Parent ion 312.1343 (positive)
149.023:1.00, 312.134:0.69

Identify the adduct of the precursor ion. [M+H]+. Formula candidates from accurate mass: C17H17N3O3 (+0.1 ppm), C12H17F4N3O2 (+4.3 ppm), C12H26ClN3S2 (+4.4 ppm); 17 CHNOPSFCl formulas within 5 ppm. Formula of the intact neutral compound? C17H17N3O3. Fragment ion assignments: 149.023 C8H5O3+. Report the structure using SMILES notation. O=C(c1ccc2c(c1)OCO2)N1CCC(Nc2cccnc2)C1. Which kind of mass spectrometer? Orbitrap ID-X. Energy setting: NCE 20%.
